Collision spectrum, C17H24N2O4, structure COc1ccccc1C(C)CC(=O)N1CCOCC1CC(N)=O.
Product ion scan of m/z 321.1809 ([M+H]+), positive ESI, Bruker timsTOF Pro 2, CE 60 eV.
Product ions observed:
BEGIN PEAKS
'77.0379','0.26' (C6H5+)
'79.0536','0.29' (C6H7+)
'86.0596','0.43' (C4H8NO+)
'91.0543','0.04' (C7H7+)
'103.0539','0.30' (C8H7+)
'105.0700','1.00' (C8H9+)
'107.0489','0.02' (C7H7O+)
'120.0564','0.25' (C8H8O+)
'135.0806','0.64' (C9H11O+)
END PEAKS
CCS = 169.0
